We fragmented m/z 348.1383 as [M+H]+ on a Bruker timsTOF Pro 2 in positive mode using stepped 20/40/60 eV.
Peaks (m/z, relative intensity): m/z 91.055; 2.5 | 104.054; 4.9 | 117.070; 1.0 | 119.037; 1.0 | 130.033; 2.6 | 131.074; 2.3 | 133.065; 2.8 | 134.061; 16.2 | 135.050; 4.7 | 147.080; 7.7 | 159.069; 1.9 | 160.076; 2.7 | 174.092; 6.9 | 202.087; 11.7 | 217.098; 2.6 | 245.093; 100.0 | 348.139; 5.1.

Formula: C17H21N3O3S
Smiles: COc1ccc(-c2nc(CCNC(=O)N3CCSCC3)co2)cc1
